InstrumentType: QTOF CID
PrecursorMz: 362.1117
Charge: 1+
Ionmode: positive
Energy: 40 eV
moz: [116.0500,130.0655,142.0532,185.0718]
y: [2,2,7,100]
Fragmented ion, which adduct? [M+H]+
Formula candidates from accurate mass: C13H26ClFNO3PS (+0.2 ppm), C14H20ClN3O6 (+1.0 ppm), C18H14F3N3O2 (+1.7 ppm), C16H25ClNO2PS (+3.3 ppm), C16H19N5OS2 (+3.7 ppm); 102 CHNOPSFCl formulas within 10 ppm
Elemental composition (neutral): C18H14F3N3O2
Any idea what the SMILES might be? Cc1cc(C(=O)Nc2ccc(OC(F)F)c(F)c2)nn1-c1ccccc1
